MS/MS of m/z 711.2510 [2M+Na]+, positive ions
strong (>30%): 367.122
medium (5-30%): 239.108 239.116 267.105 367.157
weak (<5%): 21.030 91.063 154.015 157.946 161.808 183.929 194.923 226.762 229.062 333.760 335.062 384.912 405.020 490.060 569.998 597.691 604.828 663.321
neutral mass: 344.1307
formula: C17H20N4O2S
fragments: 239.116 C13H16N2NaO+
smiles: O=C(CN1CCCC(C(=O)Nc2ccccc2)C1)Nc1nccs1
name: N-phenyl-1-{[(1,3-thiazol-2-yl)carbamoyl]methyl}piperidine-3-carboxamide
instrument: Bruker timsTOF Pro 2
collision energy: 60 eV
ccs: 246.9
